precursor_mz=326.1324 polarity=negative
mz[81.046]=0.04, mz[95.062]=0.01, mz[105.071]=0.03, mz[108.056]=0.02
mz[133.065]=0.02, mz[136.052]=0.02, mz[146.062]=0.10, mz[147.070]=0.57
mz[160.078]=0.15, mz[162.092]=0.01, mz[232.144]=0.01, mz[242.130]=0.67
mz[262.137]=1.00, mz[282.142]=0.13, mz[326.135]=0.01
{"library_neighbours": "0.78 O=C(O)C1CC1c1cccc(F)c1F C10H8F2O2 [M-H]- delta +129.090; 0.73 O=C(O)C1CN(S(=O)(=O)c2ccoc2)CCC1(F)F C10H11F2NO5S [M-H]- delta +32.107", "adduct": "[M-H]-", "formula": "C15H19F2N3O3", "smiles": "C1CCCC2C(F)(F)C12CC(=O)NC(C(=O)O)c1ccnn1C", "instrument": "Bruker timsTOF Pro 2", "collision_energy": "stepped 20/40/60 eV", "ccs": "173.5"}
